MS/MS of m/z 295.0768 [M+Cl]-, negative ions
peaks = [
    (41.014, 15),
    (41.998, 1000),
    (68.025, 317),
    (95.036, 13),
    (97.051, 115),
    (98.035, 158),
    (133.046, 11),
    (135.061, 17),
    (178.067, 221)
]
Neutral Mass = 260.1073
Candidate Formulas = C13H13FN4O (+0.2 ppm), C9H18F2O6 (+1.0 ppm), C15H17ClN2 (-2.4 ppm); 8 CHNOPSFCl formulas within 5 ppm
Formula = C13H13FN4O
Fragments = 97.051 C3H5N4-, 68.025 C2H2N3-, 41.998 CNO-
Rdbe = 9
Groups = amide; benzene ring; aryl fluoride
Smiles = O=C(NCc1ncn[nH]1)C1CC1c1ccc(F)cc1
Instrument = Orbitrap ID-X
Collision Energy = NCE 60%
